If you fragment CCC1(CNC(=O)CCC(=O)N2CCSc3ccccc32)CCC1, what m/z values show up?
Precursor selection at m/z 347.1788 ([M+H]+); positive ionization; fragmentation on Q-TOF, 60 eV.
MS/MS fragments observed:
mz:72.045 | height:30 | id:C3H6NO+
mz:100.040 | height:85 | id:C4H6NO2+
mz:124.022 | height:41 | id:C6H6NS+
mz:136.023 | height:53 | id:C7H6NS+
mz:150.002 | height:100 | id:C7H4NOS+
mz:150.038 | height:30 | id:C8H8NS+
mz:152.054 | height:37 | id:C8H10NS+
mz:178.034 | height:24 | id:C9H8NOS+
